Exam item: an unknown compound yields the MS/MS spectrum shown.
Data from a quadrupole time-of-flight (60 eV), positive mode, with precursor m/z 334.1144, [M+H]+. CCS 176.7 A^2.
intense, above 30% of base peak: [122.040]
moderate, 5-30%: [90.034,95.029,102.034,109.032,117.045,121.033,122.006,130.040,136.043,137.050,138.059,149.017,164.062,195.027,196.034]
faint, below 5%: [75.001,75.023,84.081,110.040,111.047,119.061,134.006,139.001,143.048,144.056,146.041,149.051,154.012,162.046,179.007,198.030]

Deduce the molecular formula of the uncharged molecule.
C15H16FN5OS
Detected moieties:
thioether, benzene ring, aryl fluoride
Structural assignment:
CC(C)Cc1nc(CSc2nnc(-c3ccccc3F)[nH]2)no1
